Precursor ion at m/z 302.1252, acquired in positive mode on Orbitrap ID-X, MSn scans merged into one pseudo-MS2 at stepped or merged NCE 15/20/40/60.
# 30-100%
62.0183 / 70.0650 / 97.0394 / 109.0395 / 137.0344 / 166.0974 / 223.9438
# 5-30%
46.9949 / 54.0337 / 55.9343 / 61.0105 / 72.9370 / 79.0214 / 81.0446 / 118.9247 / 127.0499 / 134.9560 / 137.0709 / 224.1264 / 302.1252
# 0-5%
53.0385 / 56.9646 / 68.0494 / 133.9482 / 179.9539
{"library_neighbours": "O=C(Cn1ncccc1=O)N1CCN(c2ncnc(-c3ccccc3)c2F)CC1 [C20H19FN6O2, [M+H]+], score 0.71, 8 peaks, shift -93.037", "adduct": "[M+H]+", "formula": "C14H15N5O3", "smiles": "O=C(Cn1ncccc1=O)N1CCC(Oc2cnccn2)C1"}
